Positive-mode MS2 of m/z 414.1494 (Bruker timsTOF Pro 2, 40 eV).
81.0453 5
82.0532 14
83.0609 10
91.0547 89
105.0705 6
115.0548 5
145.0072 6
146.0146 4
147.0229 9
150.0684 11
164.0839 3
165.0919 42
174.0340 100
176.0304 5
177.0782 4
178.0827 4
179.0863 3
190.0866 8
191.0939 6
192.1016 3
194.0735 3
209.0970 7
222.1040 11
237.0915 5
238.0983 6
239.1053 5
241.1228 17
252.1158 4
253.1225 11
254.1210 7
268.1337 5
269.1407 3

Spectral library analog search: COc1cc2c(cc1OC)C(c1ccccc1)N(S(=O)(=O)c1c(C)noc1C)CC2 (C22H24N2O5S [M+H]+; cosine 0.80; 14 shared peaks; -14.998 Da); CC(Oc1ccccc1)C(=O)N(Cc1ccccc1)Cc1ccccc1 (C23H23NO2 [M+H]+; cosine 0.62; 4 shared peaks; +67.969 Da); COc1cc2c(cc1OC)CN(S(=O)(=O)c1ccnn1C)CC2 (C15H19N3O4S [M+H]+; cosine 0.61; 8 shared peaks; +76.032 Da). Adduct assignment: [M+H]+. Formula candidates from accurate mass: C22H19N7S (-0.3 ppm), C21H23N3O4S (+2.9 ppm), C24H17F2N5 (-7.5 ppm); 161 CHNOPSFCl formulas within 10 ppm. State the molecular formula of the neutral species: C21H23N3O4S. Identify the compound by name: 6,7-dimethoxy-2-[(1-methyl-1H-pyrazol-5-yl)sulfonyl]-1-phenyl-1,2,3,4-tetrahydroisoquinoline. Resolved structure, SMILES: n1ccc(S(=O)(=O)N2CCc3cc(OC)c(OC)cc3C2c2ccccc2)n1C.
